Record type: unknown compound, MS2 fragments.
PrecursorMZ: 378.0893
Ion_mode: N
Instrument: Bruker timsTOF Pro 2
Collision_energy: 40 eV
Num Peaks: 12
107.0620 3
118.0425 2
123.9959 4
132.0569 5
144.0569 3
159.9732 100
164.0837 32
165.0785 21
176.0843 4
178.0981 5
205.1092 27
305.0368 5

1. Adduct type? [M-H]-
2. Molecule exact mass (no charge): 379.0967
3. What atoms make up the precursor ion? C17H18Cl2N5O-
4. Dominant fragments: 205.1092 C10H13N4O-; 164.0837 C8H10N3O-; 159.9732 C6H4Cl2N-
5. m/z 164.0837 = C8H10N3O-
6. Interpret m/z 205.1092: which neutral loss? C7H5Cl2N
7. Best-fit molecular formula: C17H19Cl2N5O
8. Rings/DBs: 10
9. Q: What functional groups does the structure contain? amide, aniline nitrogen, benzene ring, pyrrolidine, aryl chloride
10. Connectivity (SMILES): CN(C)C(=O)c1ccc(NC2CCN(c3ccc(Cl)cc3Cl)C2)nn1
